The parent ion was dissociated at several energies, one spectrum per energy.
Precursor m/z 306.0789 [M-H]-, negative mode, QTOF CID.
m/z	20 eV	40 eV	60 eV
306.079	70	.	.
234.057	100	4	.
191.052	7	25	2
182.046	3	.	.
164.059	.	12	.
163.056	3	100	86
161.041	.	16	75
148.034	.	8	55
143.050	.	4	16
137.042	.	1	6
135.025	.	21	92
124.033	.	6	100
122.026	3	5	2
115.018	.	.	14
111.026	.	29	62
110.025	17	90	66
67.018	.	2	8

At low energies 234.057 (C12H9FNO3-) dominates the spectrum; 124.033 (C7H5FO-) does so at high energies.
Key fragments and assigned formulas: 234.057 C12H9FNO3-; 191.052 C11H8FO2-; 163.056 C10H8FO-; 161.041 C10H6FO-; 143.050 C10H7O-; 124.033 C7H5FO-; 111.026 C6H4FO-; 110.025 C5H4NO2-. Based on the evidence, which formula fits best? C15H14FNO5. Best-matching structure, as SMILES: O=C(NCCC(=O)O)c1ccc(COc2ccc(F)cc2)o1. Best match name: 3-({5-[(4-fluorophenoxy)methyl]furan-2-yl}formamido)propanoic acid.
